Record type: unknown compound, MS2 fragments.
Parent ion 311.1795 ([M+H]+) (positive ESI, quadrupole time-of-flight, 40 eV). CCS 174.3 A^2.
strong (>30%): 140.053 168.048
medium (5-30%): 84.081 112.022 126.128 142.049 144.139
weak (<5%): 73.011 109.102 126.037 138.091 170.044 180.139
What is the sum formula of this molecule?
C16H26N2O2S
Which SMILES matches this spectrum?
s1cc(C)nc1CCCC(=O)N1CCCCC1CC(C)O
